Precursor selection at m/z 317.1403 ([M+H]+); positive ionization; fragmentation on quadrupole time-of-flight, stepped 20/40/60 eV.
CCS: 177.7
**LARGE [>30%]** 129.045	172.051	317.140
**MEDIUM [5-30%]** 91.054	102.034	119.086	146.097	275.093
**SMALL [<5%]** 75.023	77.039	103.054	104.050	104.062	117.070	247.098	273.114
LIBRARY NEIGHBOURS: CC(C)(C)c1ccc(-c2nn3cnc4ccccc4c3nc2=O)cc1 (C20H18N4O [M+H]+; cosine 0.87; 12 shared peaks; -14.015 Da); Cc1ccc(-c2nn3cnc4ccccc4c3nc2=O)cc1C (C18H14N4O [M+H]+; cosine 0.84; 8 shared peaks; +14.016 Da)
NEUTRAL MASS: 316.1324
FORMULA: C19H16N4O
PRECURSOR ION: C19H17N4O+
FRAGMENTS: 275.093 C16H11N4O+, 119.086 C9H11+, 117.070 C9H9+, 91.054 C7H7+, 77.039 C6H5+
SMILES: CC(C)c1ccc(-c2nn3cnc4ccccc4c3nc2=O)cc1
